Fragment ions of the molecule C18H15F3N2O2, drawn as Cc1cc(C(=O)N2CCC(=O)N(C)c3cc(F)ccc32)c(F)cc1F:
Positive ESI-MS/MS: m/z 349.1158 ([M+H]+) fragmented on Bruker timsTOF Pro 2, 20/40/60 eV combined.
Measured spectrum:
strong (>30%): 155.031 [C8H5F2O+]
medium (5-30%): 127.036 [C7H5F2+] 177.083 [C10H10FN2+]
weak (<5%): 101.020 107.030 [C7H4F+]
Collision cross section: 173.0
